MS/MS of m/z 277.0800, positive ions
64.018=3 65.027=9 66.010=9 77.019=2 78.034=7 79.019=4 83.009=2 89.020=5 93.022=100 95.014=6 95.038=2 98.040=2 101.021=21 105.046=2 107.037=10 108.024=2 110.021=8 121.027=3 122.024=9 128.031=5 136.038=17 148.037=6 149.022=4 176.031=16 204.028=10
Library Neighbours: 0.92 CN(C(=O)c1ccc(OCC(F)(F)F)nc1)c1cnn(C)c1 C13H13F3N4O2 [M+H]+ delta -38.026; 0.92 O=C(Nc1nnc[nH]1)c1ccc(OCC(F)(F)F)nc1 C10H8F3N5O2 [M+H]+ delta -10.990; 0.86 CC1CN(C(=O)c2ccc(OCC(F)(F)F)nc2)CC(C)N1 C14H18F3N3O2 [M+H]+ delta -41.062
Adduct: [M+H]+
Formula: C11H11F3N2O3
Fragments: 204.028 C8H5F3NO2+; 176.031 C7H5F3NO+; 107.037 C6H5NO+; 101.021 C2H4F3O+; 65.027 C4H3N+
Rdbe: 6
Name: 1-[6-(2,2,2-trifluoroethoxy)pyridine-3-carbonyl]azetidin-3-ol
Smiles: O=C(c1ccc(OCC(F)(F)F)nc1)N1CC(O)C1
Instrument: Bruker timsTOF Pro 2
Collision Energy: 60 eV
Ccs: 161.1
